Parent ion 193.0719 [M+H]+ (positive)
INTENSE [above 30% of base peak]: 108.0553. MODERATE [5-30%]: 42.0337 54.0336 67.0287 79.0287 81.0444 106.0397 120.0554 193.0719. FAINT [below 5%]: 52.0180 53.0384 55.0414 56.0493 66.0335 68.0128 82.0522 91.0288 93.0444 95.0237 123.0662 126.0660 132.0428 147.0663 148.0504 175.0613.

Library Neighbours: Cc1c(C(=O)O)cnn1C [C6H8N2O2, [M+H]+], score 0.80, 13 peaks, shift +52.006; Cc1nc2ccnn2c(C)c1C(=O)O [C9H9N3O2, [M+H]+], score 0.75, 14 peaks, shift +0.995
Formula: C8H8N4O2
Fragments: 81.0444 C4H5N2+; 79.0287 C4H3N2+; 67.0287 C3H3N2+
Rdbe: 7
Smiles: Cn1ccc(-n2cnc(C(=O)O)c2)n1
Instrument: Orbitrap ID-X
Collision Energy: NCE 60%
